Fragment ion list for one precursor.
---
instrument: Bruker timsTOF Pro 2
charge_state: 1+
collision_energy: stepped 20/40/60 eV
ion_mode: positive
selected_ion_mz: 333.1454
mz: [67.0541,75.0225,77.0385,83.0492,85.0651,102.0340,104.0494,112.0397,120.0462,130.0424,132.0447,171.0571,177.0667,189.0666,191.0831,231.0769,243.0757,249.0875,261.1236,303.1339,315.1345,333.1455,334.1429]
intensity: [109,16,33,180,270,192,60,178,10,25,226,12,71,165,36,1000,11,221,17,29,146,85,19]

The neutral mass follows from [M+H]+ as 333.1454 - 1.0073 = 332.1381 Da.
58 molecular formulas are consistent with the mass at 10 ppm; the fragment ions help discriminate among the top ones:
C10H20N8O3S +0.7 ppm, 92%
C17H20N2O5 +2.7 ppm, 97%
C11H21N6O4P +5.8 ppm, 93%
Formula C17H20N2O5 matches the most product ion signal (+2.7 ppm, 9 rings plus double bonds).
Explained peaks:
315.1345 C17H19N2O4+, loss of water (H2O)
249.0875 C12H13N2O4+, loss of C5H8O
231.0769 C12H11N2O3+, loss of C5H10O2
189.0666 C10H9N2O2+, loss of C7H12O3
132.0447 C8H6NO+, loss of C9H15NO4
112.0397 C5H6NO2+, loss of C12H15NO3
102.0340 C7H4N+, loss of C10H17NO5
85.0651 C5H9O+, loss of C12H12N2O4
83.0492 C5H7O+, loss of C12H14N2O4
Proposed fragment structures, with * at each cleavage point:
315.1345 *C(=O)CCN(C(=O)COc1ccc(C#N)cc1)C1CCOCC1
249.0875 *N(CCC(=O)O)C(=O)COc1ccc(C#N)cc1
231.0769 *C(=O)CCN(*)C(=O)COc1ccc(C#N)cc1
189.0666 *CN(*)C(=O)COc1ccc(C#N)cc1
Compound: 3-[2-(4-cyanophenoxy)-N-(oxan-4-yl)acetamido]propanoic acid. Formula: C17H20N2O5. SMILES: N#Cc1ccc(OCC(=O)N(CCC(=O)O)C2CCOCC2)cc1.
